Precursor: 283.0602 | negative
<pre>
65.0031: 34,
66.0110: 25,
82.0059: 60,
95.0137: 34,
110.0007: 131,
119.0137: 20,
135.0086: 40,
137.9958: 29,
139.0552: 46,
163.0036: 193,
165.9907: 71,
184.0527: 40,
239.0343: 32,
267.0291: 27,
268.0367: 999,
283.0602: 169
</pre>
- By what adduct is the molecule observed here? [M-H]-
- Neutral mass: 284.0685
- Formula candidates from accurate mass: C14H14F2O2S (-2.7 ppm), C16H12O5 (-3.5 ppm), C7H14FN4O5P (-3.9 ppm); 23 CHNOPSFCl formulas within 5 ppm
- What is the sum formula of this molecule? C16H12O5
- Formula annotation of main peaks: 268.0367 C15H8O5-, 239.0343 C14H7O4-, 163.0036 C8H3O4-
- Can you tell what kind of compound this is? Phenylpropanoids and polyketides > Flavonoids > O-methylated flavonoids
- Classify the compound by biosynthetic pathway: Shikimates and Phenylpropanoids > Flavonoids > Flavones
- Anyone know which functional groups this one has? phenol; methoxy; benzene ring
- Resolved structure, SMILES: COc1c(O)cc(O)c2c(=O)cc(-c3ccccc3)oc12
- Compound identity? Wogonin
- Literature-reported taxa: Scutellaria baicalensis, Scutellaria indica, among others
- Instrument: Orbitrap ID-X, MSn scans merged into one pseudo-MS2
- Which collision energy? stepped or merged NCE 20/30/40/60
